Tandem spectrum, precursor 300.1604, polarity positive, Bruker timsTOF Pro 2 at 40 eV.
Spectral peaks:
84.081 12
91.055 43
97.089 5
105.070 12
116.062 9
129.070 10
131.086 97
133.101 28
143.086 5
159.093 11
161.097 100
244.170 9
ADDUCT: [M+H-H2O]+
PRECURSOR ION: C18H22NO3+
DIAGNOSTIC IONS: 91.055 = benzyl/tropylium
FORMULA: C18H23NO4
RDBE: 8
SMILES: O=C(O)CC1CN(C(=O)C2(Cc3ccccc3)CCC2)CCO1
